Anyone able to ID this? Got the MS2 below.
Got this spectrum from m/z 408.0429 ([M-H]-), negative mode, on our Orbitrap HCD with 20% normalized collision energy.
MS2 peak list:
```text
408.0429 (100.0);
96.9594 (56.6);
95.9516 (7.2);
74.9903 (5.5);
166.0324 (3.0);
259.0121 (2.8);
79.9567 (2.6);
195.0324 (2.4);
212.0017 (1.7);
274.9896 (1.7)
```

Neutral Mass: 409.0501
Precursor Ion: C14H18NO9S2-
Fragments: 95.9516 O4S-; 74.9903 C2H3OS-
Diagnostic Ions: 79.9567 = SO3 radical anion
Formula: C14H19NO9S2
Np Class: Amino acids and Peptides / Amino acid glycosides
Groups: alcohol, thioether, benzene ring
Smiles: C1(O)C(SC(Cc2ccccc2)=NOS(=O)(=O)O)OC(CO)C(O)C1O
Name: Glucotropaeolin
Main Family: Brassicaceae
